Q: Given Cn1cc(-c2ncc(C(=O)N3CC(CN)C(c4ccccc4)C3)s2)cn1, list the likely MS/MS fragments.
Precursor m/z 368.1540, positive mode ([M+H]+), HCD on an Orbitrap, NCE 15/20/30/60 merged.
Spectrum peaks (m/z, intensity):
# small peaks
56.9794, 120.0557, 137.0169 [C6H5N2S+]
# mid-size peaks
166.0433 [C7H8N3S+], 192.0225 [C8H6N3OS+], 203.1178 [C12H15N2O+], 368.1533 [C19H22N5OS+]
# big peaks
164.0278 [C7H6N3S+]
